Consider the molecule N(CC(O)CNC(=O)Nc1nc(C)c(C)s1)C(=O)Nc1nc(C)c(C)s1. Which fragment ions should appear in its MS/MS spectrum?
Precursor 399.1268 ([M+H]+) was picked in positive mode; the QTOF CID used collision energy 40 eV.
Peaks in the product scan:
s, >30% at m/z 155.028.
m, 5-30% at m/z 91.088	129.049.
w, <5% at m/z 74.061.
CCS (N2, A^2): 273.3
